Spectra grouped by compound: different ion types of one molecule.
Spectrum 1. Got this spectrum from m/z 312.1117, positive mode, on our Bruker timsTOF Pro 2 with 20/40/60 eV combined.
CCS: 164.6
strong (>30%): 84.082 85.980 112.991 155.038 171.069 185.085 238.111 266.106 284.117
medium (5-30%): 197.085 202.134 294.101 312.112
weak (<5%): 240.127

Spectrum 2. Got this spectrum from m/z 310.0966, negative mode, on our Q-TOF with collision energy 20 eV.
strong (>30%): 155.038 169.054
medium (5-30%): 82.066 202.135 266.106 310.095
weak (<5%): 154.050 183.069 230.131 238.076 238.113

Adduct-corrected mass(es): 311.1044 from 312.1117 as [M+H]+, 311.1039 from 310.0966 as [M-H]-.
formula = C14H18ClN3O3
fragments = from the [M+H]+ precursor, 266.106 C13H17ClN3O+, 238.111 C12H17ClN3+, 155.038 C7H8ClN2+, 112.991 C4H2ClN2+, 84.082 C5H10N+
smiles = CC(C)c1ncc(Cl)c(C(=O)N(C2CC2)C(C)C(=O)O)n1
